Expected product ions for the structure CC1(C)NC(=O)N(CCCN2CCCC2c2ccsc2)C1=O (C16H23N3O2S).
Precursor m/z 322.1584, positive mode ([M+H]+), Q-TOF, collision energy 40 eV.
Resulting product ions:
m/z 84.045 Th, 6 C4H6NO+; 91.054 Th, 6 C7H7+; 93.070 Th, 3 C7H9+; 96.081 Th, 3 C6H10N+; 97.011 Th, 21 C5H5S+; 100.075 Th, 3 C5H10NO+; 103.054 Th, 21; 106.065 Th, 9 C7H8N+; 109.011 Th, 3 C6H5S+; 111.027 Th, 4 C6H7S+; 113.071 Th, 20 C5H9N2O+; 126.091 Th, 5 C7H12NO+; 135.027 Th, 11 C8H7S+; 137.042 Th, 82 C8H9S+; 139.038 Th, 4 C5H5N3O2+; 141.066 Th, 14 C6H9N2O2+; 141.103 Th, 54 C7H13N2O+; 169.098 Th, 100 C8H13N2O2+; 198.124 Th, 9 C9H16N3O2+; 224.139 Th, 6 C11H18N3O2+
CCS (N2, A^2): 171.7
